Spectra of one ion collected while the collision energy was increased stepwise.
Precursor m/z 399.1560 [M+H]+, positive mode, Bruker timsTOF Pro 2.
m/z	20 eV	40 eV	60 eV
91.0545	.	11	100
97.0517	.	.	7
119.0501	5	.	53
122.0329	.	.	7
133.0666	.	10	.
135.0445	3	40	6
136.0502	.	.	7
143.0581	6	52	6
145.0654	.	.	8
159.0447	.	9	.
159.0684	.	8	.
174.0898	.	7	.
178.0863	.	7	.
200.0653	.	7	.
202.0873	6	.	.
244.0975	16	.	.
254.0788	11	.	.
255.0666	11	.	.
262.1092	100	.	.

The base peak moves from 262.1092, C14H16NO4+, at the lowest energy to 91.0545, C7H7+, at the highest.
fragments: 262.1092 C14H16NO4+; 244.0975 C14H14NO3+; 135.0445 C8H7O2+; 119.0501 C8H7O+; 91.0545 C7H7+
formula: C21H22N2O6
smiles: NC(=O)c1ccccc1OCc1cccc(C(=O)N2CCOC(CC(=O)O)C2)c1
name: 2-(4-{3-[(2-carbamoylphenoxy)methyl]benzoyl}morpholin-2-yl)acetic acid
